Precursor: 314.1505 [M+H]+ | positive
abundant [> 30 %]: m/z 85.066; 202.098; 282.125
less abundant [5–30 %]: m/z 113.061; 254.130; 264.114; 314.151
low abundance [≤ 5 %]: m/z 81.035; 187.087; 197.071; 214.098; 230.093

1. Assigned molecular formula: C17H19N3O3
2. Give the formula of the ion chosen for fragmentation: C17H20N3O3+
3. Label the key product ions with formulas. 282.125 C16H16N3O2+, 264.114 C16H14N3O+, 254.130 C15H16N3O+, 202.098 C11H12N3O+, 85.066 C5H9O+
4. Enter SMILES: COC1(c2nc(-c3cccc(N4CCCC4=O)c3)no2)CCC1
5. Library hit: 1-{3-[5-(1-methoxycyclobutyl)-1,2,4-oxadiazol-3-yl]phenyl}pyrrolidin-2-one
6. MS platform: Bruker timsTOF Pro 2
7. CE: 20 eV
8. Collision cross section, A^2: 177.0
